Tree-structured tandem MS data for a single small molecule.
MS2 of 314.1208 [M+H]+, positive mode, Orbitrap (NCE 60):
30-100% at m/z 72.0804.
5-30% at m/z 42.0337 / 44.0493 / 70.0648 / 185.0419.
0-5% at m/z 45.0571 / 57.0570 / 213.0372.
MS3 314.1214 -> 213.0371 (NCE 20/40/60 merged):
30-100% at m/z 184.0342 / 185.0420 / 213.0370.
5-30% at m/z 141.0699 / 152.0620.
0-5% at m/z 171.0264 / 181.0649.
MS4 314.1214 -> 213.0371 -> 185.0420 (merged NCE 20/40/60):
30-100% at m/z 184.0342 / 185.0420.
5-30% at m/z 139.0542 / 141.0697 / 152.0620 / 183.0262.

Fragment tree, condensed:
C18H20NO2S+ -(C5H11NO)-> C13H9OS+ -(CO)-> C12H9S+
Provide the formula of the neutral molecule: C18H19NO2S. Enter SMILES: CN(C)CCOc1ccc2c(c1)Sc1ccccc1CC2=O.
